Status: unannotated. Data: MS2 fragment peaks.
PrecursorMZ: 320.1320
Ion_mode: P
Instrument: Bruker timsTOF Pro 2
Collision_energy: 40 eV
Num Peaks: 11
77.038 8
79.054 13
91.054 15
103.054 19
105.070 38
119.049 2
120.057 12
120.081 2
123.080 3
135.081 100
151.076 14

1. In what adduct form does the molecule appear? [M+H]+
2. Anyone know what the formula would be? C17H21NO3S
3. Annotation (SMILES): COc1cc(C)c(S(=O)(=O)NCCc2ccccc2)cc1C
